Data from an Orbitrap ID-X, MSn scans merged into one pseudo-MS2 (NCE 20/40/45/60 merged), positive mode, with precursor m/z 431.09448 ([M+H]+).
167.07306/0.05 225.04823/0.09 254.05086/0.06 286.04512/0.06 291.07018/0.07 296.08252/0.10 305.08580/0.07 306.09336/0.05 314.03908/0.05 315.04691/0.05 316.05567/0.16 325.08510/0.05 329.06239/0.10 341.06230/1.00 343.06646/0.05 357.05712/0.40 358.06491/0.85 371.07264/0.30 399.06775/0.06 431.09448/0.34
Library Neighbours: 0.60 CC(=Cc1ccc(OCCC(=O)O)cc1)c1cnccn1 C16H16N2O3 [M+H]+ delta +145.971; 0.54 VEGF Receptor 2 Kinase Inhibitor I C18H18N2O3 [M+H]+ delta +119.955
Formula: C20H19ClN4O3S
Smiles: COC(=O)CC1N=C(c2ccc(Cl)cc2)c2c(sc(CO)c2C)-n2c(C)nnc21
